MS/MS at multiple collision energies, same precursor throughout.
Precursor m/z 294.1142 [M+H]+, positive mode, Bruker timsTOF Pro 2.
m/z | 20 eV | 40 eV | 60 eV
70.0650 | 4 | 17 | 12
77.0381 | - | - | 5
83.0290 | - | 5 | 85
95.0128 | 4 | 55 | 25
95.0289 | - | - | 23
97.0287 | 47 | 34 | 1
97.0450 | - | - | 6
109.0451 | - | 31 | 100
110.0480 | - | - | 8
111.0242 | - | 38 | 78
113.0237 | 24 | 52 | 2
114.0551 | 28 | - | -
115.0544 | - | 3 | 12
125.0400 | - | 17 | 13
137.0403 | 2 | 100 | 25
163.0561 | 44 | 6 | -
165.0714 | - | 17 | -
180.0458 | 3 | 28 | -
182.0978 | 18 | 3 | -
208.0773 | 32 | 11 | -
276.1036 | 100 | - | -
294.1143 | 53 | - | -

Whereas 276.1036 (C15H15FNO3+) is the most intense fragment under gentle conditions, 109.0451 (C7H6F+) prevails under harsh ones.
Major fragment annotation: 276.1036 C15H15FNO3+, 208.0773 C11H11FNO2+, 182.0978 C10H13FNO+, 180.0458 C9H7FNO2+, 165.0714 C10H10FO+, 163.0561 C10H8FO+, 137.0403 C8H6FO+, 125.0400 C7H6FO+. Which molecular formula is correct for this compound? C15H16FNO4. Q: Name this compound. 1-[3-(4-fluorophenoxy)pyrrolidine-1-carbonyl]cyclopropane-1-carboxylic acid. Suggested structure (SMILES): O=C(N1CCC(Oc2ccc(F)cc2)C1)C1(C(=O)O)CC1.
